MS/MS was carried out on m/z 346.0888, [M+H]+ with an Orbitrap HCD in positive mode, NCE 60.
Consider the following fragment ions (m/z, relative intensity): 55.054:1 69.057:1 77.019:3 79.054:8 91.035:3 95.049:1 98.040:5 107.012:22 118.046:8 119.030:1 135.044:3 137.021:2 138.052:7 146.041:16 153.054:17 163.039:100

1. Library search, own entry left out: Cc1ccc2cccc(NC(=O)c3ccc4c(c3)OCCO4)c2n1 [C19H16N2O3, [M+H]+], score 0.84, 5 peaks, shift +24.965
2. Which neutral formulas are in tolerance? C15H18Cl2FN3O (+1.2 ppm), C15H14F3NO5 (-2.6 ppm), C10H20FN3O5S2 (-3.8 ppm), C18H17Cl2N3 (+4.6 ppm); 41 CHNOPSFCl formulas within 5 ppm
3. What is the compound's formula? C15H14F3NO5
4. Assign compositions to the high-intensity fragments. 163.039 C9H7O3+, 146.041 C6H6F2NO+, 138.052 C5H7F3N+, 135.044 C8H7O2+, 118.046 C5H6F2N+, 107.012 C6H3O2+, 91.035 C4H5F2+, 79.054 C6H7+
5. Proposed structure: O=C(c1ccc2c(c1)OCCO2)N1CCC(C(=O)O)(C(F)(F)F)C1
